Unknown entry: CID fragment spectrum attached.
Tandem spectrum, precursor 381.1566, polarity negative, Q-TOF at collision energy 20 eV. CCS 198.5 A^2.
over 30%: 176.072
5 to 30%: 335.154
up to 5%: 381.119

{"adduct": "[M+HCOO]-", "neutral_losses": "CH2O2 (formic acid from the adduct) to 335.154", "formula": "C19H20N4O2", "groups": "alcohol; urea; benzene ring; pyrazole", "smiles": "O=C(Nc1cnn(-c2ccccc2)c1)NC(CCO)c1ccccc1"}
